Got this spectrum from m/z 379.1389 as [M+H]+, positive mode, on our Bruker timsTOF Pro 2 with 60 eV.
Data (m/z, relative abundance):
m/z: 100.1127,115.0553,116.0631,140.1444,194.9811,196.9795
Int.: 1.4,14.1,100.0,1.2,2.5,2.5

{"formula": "C19H27BrN2O", "smiles": "CC1CCN(C(C)CNC(=O)C2(c3cccc(Br)c3)CC2)CC1"}
